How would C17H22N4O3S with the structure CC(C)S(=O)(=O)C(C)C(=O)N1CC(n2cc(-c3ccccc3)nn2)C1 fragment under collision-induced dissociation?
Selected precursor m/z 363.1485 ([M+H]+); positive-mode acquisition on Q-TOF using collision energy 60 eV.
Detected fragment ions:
146.0721 100
91.0545 76
116.0494 30
117.0579 30
115.0546 24
171.0918 22
118.0657 21
82.0650 18
104.0497 18
172.0870 18
143.0743 18
128.0620 17
103.0543 15
156.0814 14
127.0545 12
144.0809 11
Ion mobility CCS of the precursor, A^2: 183.8
